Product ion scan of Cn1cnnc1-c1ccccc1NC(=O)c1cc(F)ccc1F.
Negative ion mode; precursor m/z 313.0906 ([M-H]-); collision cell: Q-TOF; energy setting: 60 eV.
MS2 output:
73.0075 7 C6H-
73.0095 8
93.0155 100
113.0219 8 C6H3F2-
113.0258 2
CCS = 168.7
